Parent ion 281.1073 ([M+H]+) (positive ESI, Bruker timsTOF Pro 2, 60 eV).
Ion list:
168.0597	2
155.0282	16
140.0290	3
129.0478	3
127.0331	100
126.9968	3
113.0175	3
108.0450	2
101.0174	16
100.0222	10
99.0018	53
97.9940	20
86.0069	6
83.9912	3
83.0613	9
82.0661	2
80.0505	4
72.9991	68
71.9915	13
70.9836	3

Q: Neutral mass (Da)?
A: 280.0994
Q: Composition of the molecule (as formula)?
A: C12H16N4O2S
Q: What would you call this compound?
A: 2-[2-(ethylamino)-1,3-thiazole-5-carbonyl]-2-azabicyclo[2.1.1]hexane-1-carboxamide
Q: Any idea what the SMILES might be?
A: CCNc1ncc(C(=O)N2CC3CC2(C(N)=O)C3)s1
